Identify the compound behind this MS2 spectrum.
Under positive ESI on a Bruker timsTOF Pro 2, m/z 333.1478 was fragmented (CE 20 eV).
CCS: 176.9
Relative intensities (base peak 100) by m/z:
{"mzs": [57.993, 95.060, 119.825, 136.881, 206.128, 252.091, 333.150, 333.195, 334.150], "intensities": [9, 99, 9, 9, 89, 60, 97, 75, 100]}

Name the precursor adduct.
[M+H]+
Formula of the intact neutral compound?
C17H21ClN4O
Which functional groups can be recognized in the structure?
amide, tertiary amine, benzene ring, piperidine, imidazole, aryl chloride
SMILES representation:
Cn1ccnc1CN1CCC(C(=O)Nc2ccccc2Cl)CC1
